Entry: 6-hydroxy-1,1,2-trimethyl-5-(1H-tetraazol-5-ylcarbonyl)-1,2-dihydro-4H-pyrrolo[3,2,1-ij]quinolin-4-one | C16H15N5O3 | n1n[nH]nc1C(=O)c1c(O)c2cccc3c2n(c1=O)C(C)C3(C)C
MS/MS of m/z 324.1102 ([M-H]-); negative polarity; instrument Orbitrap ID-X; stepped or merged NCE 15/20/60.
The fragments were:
m/z	I	Annotation
154.0650	3	C11H8N-
182.0596	11
184.1116	11	C13H14N-
212.1065	8
224.0700	2	C14H10NO2-
238.0492	15	C14H8NO3-
252.0649	2
268.0959	100
296.1020	7
324.1081	10	C16H14N5O3-
